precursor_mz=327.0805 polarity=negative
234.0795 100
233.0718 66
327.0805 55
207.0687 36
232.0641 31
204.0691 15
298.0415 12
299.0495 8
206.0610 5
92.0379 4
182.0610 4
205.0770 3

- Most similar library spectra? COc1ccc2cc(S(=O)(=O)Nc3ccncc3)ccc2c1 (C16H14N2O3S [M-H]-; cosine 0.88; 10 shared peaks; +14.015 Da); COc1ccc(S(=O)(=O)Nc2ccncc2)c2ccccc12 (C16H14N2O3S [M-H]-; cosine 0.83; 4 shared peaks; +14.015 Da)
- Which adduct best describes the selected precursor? [M-H]-
- Neutral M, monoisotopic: 328.0882
- Based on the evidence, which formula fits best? C17H16N2O3S
- Name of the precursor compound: 6-ethoxy-N-(4-pyridinyl)-2-naphthalenesulfonamide
- Putative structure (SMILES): CCOc1ccc2cc(S(=O)(=O)Nc3ccncc3)ccc2c1
- Instrument: Orbitrap ID-X, MSn scans merged into one pseudo-MS2
- Energy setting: NCE 20/40/45/60 merged
